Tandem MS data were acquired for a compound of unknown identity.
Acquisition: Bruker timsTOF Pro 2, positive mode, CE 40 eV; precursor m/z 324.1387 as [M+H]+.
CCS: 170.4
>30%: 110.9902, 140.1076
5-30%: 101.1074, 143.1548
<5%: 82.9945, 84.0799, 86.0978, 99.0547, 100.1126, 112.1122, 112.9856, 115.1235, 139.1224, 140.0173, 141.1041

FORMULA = C15H21N3O3S
SMILES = O=C(CNC(=O)c1ccsc1)NCCN1CCCCCC1=O
